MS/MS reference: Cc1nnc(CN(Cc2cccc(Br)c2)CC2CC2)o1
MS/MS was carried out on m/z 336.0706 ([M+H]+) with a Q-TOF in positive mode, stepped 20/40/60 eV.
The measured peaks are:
peaks:
- [89.039, 4, "C7H5+"]
- [90.047, 9, "C7H6+"]
- [139.087, 5]
- [168.965, 70, "C7H6Br+"]
- [197.992, 10, "C8H9BrN+"]
- [252.039, 100, "C12H15BrN+"]
Collision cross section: 171.0
